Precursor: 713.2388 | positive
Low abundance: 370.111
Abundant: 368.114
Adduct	[2M+Na]+
Formula	C18H20ClN3O2
Precursor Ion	C36H40Cl2N6NaO4+
Rdbe	10
Instrument	Bruker timsTOF Pro 2
Collision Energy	60 eV
Ccs	250.7
